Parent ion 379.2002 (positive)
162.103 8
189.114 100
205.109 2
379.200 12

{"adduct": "[M+H]+", "formula": "C19H22N8O", "fragments": "189.114 C10H13N4+; 162.103 C9H12N3+", "groups": "amide; benzene ring; piperidine", "smiles": "Cc1ccc(-c2nnn(CC(=O)NC3CCCN(c4cccnn4)C3)n2)cc1", "instrument": "Orbitrap ID-X", "collision_energy": "NCE 15"}
